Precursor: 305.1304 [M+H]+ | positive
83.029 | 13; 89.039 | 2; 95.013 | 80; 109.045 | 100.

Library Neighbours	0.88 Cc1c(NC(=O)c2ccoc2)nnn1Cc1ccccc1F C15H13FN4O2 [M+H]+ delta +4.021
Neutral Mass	304.1223
Candidate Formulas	C16H17FN2O3 (+2.6 ppm), C14H19F3N2S (+3.4 ppm), C15H22ClFO3 (-3.4 ppm); 43 CHNOPSFCl formulas within 10 ppm
Formula	C16H17FN2O3
Diagnostic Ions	109.045 = fluorobenzyl
Rdbe	9
Groups	amide; benzene ring; furan; aryl fluoride
Smiles	c1(F)ccc(CNC(=O)CCCNC(=O)c2ccco2)cc1
Instrument	Bruker timsTOF Pro 2
Collision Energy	60 eV
Ccs	173.1
